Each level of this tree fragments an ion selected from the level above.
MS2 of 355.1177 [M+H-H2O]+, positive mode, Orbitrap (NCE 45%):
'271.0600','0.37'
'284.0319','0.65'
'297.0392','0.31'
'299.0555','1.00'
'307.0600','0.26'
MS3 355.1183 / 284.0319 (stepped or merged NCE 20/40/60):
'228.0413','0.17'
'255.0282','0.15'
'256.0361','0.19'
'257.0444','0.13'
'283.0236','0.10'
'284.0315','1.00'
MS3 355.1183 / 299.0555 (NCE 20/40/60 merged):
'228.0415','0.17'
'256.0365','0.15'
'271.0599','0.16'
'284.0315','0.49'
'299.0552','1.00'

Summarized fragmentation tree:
C20H19O6+, minus C4H8 gives C16H11O6+
Provide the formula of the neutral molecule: C20H20O7
Translate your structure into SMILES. COc1cc(OC)c2c(=O)cc(-c3cc(OC)c(OC)c(OC)c3)oc2c1
What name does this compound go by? 5,7,3',4',5'-Pentamethoxyflavone
It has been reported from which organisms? Neoraputia paraensis, Murraya paniculata, among others
